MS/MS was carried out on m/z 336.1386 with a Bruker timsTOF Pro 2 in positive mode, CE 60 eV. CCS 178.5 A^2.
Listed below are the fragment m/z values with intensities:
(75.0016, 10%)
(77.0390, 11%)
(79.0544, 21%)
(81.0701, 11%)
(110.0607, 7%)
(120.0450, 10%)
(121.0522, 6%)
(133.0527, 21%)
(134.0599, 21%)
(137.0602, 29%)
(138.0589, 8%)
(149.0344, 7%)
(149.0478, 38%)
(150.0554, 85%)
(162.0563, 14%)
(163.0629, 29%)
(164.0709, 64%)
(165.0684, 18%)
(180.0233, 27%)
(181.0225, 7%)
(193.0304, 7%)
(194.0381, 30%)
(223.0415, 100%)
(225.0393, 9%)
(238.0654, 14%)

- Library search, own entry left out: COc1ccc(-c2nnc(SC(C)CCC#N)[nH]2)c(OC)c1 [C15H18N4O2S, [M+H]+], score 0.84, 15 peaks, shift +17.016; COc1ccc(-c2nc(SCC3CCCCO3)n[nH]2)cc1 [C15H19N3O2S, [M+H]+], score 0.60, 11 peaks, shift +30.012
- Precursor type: [M+H]+
- Theoretical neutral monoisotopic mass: 335.1304
- Formula: C16H21N3O3S
- The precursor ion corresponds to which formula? C16H22N3O3S+
- Mass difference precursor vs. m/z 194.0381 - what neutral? C8H14O2
- Compute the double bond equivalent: 8
- SMILES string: COc1ccc(-c2nnc(SCC3CCCCO3)[nH]2)c(OC)c1
